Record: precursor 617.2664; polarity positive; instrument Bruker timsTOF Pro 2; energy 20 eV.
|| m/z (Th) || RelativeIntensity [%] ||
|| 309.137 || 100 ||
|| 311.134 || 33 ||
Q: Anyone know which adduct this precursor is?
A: [2M+H]+
Q: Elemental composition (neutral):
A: C16H21ClN2O2
Q: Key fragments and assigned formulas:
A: 309.137 C16H22ClN2O2+
